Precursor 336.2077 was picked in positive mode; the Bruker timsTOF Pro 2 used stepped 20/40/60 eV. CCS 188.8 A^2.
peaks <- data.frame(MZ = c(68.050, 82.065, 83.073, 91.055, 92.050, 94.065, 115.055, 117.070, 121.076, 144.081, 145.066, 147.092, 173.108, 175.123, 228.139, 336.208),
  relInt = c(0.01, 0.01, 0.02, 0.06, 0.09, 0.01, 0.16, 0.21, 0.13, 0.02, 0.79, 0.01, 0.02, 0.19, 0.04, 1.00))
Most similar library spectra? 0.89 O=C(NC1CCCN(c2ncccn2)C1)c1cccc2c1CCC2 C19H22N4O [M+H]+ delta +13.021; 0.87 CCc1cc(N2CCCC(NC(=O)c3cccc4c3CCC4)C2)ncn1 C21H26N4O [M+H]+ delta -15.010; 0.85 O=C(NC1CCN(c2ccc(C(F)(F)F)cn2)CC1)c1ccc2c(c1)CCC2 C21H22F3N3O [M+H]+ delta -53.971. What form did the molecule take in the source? [M+H]+. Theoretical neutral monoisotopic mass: 335.1998. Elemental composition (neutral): C21H25N3O. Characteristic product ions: 91.055 = benzyl/tropylium. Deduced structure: C1CC(NC(=O)c2ccc3c(c2)CCC3)CCN1Cc1ccccn1. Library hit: N-{1-[(pyridin-2-yl)methyl]piperidin-4-yl}-2,3-dihydro-1H-indene-5-carboxamide.
